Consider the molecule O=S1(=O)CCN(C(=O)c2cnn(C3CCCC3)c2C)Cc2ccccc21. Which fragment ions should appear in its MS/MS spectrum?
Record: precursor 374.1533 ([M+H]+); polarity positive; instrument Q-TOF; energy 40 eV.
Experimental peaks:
(109.0404,100) [C5H5N2O+] (155.0176,3) [C7H7O2S+] (177.1035,7) [C10H13N2O+] (198.0593,3) [C9H12NO2S+]
(224.0389,4) [C10H10NO3S+] (306.0912,28) [C14H16N3O3S+]
Ion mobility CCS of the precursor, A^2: 190.0
